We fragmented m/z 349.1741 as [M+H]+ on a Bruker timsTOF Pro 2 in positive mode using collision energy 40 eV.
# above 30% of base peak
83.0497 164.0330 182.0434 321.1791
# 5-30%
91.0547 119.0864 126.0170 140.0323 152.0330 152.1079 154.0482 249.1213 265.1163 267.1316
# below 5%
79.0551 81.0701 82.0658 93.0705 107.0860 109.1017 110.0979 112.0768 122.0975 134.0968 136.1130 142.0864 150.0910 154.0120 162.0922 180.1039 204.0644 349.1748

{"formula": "C16H23F3N2O3", "smiles": "CC1(C(=O)N2CCC(C3OCCC3NC(=O)C(F)(F)F)CC2)CC1"}
